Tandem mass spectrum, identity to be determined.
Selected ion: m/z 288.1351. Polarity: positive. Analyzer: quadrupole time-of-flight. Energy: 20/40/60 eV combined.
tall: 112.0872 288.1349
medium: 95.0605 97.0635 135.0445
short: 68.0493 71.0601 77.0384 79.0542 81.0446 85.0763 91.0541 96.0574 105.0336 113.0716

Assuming [M+H]+, what neutral mass results? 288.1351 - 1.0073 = 287.1278 Da.
Candidate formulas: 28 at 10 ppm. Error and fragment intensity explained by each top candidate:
C8H17N9OS +0.5 ppm, 100%
C12H18FN3O4 -1.1 ppm, 100%
C15H17N3O3 +2.9 ppm, 100%
C10H18ClN7O +5.9 ppm, 100%
Tie-break: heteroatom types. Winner C15H17N3O3 (+2.9 ppm, RDBE 9); runner-up C8H17N9OS needs more element kinds.
Here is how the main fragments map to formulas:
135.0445 C8H7O2+, loss of C7H11N3O; methylenedioxybenzyl or methoxybenzoyl
112.0872 C5H10N3+, loss of C10H8O3
96.0574 C4H6N3+, loss of C11H12O3
95.0605 C5H7N2+, loss of C10H11NO3
77.0384 C6H5+, loss of C9H13N3O3; phenyl
The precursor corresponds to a C15H17N3O3 species with structure Cc1cc(NC(=O)CCc2ccc3c(c2)OCO3)n(C)n1.
